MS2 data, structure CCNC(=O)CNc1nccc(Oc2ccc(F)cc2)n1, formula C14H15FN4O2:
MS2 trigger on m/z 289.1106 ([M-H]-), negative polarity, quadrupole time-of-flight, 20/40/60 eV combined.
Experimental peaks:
m/z	интенсивность [%]	отнесение
289.1116	4	C14H14FN4O2-
177.0779	33	C8H9N4O-
136.0223	3
111.0256	100	C6H4FO-
92.0285	2
92.0251	3	C4H2N3-
91.0201	5
